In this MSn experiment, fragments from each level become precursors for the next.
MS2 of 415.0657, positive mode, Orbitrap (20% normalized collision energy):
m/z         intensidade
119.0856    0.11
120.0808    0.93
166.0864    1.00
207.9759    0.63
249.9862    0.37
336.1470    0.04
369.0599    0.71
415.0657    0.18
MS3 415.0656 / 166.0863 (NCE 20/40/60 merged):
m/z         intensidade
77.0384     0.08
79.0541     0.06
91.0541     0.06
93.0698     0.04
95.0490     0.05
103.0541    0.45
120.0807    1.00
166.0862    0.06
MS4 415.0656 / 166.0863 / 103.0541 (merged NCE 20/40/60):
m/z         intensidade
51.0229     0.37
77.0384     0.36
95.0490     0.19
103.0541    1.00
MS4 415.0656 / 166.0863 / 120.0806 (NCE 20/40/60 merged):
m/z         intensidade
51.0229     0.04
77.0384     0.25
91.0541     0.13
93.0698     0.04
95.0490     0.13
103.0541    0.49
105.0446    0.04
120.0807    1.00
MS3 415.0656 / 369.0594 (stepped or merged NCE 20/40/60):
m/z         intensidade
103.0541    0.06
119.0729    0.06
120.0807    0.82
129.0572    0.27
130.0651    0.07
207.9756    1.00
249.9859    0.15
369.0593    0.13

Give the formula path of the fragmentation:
C20H20BrN2O3+, minus C11H8BrNO gives C9H12NO2+, minus CH5NO2 gives C8H7+
C20H20BrN2O3+, minus C11H8BrNO gives C9H12NO2+, minus CH2O2 gives C8H10N+
C20H20BrN2O3+, minus CH2O2 gives C19H18BrN2O+
Adduct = [M+H]+
Formula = C20H19BrN2O3
Class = Organic acids and derivatives > Carboxylic acids and derivatives > Amino acids, peptides, and analogues
Smiles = c1ccc(Br)c2ccn(CCC(=O)NC(Cc3ccccc3)C(=O)O)c12
